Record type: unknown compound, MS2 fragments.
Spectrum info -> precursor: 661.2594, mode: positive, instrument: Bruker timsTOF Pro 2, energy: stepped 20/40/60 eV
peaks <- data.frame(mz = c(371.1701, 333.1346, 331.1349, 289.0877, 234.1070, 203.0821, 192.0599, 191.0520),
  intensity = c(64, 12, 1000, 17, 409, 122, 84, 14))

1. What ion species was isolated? [2M+H]+
2. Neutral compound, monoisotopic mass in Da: 330.1263
3. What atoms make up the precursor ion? C30H37N12O2S2+
4. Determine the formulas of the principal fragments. 331.1349 C15H19N6OS+, 234.1070 C12H16N3S+, 192.0599 C9H10N3S+
5. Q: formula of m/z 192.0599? C9H10N3S+
6. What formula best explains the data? C15H18N6OS
7. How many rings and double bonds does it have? 10
8. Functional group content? thioether; benzene ring
9. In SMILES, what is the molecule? C(Sc1nnc(-c2cccc(C)c2)n1CCC)c1nc(=O)[nH][nH]1
